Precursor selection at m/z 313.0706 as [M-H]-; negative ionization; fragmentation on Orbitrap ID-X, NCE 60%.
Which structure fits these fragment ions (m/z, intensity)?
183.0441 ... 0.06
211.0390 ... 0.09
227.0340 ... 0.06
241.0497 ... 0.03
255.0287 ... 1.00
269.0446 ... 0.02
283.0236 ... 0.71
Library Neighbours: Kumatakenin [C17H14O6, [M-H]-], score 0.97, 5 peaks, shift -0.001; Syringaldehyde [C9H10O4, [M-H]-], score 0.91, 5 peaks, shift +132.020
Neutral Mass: 314.0790
Candidate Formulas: C14H6N10 (+0.6 ppm), C9H15F5O6 (-3.2 ppm), C17H14O6 (-3.7 ppm), C6H15F4N4O4P (+3.7 ppm), C13H10N6O4 (+4.9 ppm); 36 CHNOPSFCl formulas within 5 ppm
Formula: C17H14O6
Fragments: 283.0236 C15H7O6-; 255.0287 C14H7O5-
Class: Phenylpropanoids and polyketides / Flavonoids
Name: Ermanin
Smiles: COc1ccc(-c2oc3cc(O)cc(O)c3c(=O)c2OC)cc1
